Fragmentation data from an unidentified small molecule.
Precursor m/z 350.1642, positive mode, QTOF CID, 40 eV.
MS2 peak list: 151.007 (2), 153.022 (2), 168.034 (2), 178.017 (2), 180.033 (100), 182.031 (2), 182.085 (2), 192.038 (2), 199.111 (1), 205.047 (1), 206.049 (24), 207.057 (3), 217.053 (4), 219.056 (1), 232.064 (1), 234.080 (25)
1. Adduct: [M+H]+
2. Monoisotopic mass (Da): 349.1557
3. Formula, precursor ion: C18H25ClN3O2+
4. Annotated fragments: 234.080 C12H13ClN3+; 217.053 C12H10ClN2+; 206.049 C10H9ClN3+; 180.033 C8H7ClN3+
5. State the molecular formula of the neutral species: C18H24ClN3O2
6. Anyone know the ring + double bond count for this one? 8
7. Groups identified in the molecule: aniline nitrogen, nitrile, pyridine, piperidine, aryl chloride
8. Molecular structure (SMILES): Cc1c(Cl)cnc(N2CCC(OCC3CCCCO3)CC2)c1C#N
